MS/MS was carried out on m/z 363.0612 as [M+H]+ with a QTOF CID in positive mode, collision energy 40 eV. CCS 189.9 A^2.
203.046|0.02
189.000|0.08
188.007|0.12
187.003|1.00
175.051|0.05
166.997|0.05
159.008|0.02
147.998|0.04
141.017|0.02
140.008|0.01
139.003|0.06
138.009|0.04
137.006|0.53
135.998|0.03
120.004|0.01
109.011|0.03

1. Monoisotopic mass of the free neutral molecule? 362.0537
2. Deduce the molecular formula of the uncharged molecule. C17H12F2N2O3S
3. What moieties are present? amide, imide, thioether, benzene ring
4. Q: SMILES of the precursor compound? CN1C(=O)c2ccc(NC(=O)c3ccc(SC(F)F)cc3)cc2C1=O
